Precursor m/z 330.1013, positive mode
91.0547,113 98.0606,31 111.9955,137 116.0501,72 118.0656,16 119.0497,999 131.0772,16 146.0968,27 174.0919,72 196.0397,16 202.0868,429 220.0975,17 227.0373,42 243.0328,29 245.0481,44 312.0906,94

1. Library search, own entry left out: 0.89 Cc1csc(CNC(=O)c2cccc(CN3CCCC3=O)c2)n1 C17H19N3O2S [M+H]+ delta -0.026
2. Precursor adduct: [M+H]+
3. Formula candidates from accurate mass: C13H17FN3O4P (-0.1 ppm), C15H15N5O2S (-1.9 ppm), C10H15F4N5OS (+2.1 ppm), C8H18ClFN7O2P (+2.5 ppm), C17H16ClN3O2 (+2.8 ppm); 61 CHNOPSFCl formulas within 10 ppm
4. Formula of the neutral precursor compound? C17H16ClN3O2
5. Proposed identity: N-(5-chloropyridin-2-yl)-3-[(2-oxopyrrolidin-1-yl)methyl]benzamide
6. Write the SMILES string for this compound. O=C(Nc1ccc(Cl)cn1)c1cccc(CN2CCCC2=O)c1
7. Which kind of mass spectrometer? Bruker timsTOF Pro 2
8. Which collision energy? 40 eV
9. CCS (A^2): 175.0
